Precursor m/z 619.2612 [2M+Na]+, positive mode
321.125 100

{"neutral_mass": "298.1351", "formula": "C14H22N2O3S", "instrument": "Bruker timsTOF Pro 2", "collision_energy": "20 eV", "ccs": "238.7"}
